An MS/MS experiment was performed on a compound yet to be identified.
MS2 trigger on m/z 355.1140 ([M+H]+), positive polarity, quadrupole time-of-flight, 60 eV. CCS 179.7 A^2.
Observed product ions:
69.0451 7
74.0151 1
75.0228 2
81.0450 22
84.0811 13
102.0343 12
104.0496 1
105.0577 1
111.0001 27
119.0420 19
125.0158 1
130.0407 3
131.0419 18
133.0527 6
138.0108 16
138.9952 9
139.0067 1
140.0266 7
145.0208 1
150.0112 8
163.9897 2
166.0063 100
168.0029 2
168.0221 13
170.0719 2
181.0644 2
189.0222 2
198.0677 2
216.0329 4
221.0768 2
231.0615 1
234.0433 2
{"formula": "C16H17ClF2N4O", "smiles": "O=C(c1cc(Cl)ccc1NCc1nccn1C(F)F)N1CCCC1", "name": "4-chloro-N-{[1-(difluoromethyl)-1H-imidazol-2-yl]methyl}-2-(pyrrolidine-1-carbonyl)aniline"}
